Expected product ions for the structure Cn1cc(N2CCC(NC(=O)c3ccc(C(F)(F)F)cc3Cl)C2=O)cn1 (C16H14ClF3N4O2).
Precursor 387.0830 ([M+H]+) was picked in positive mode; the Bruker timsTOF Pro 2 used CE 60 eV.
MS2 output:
Product m/z | RA | assignment
95.061 | 6 | C5H7N2+
108.056 | 8 | C5H6N3+
110.072 | 9 | C5H8N3+
136.051 | 5 | 
144.019 | 5 | C7H2N3O+
164.083 | 3 | 
178.987 | 100 | C7H3ClF3+
206.983 | 51 | C8H3ClF3O+
Ion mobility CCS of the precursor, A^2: 186.5
